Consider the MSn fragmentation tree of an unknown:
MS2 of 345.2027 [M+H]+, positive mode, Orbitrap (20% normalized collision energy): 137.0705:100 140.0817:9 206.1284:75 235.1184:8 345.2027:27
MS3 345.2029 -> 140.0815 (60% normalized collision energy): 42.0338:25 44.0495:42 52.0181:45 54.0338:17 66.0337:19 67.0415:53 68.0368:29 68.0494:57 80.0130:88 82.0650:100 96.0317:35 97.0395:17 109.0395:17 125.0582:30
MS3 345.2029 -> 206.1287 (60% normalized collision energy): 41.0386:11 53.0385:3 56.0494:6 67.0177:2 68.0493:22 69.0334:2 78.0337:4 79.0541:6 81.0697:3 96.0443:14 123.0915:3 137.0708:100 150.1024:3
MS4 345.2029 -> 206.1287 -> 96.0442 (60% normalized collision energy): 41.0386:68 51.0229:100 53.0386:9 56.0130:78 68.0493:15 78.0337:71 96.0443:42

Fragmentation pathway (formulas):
C17H25N6O2+ -(C11H15N3O)-> C6H10N3O+
C17H25N6O2+ -(C6H9N3O)-> C11H16N3O+ -(C6H10N2)-> C5H6NO+
{"formula": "C17H24N6O2", "smiles": "Cc1nn(C)c(C)c1C(=O)N1CCC(Oc2ccc(N(C)C)nn2)C1"}
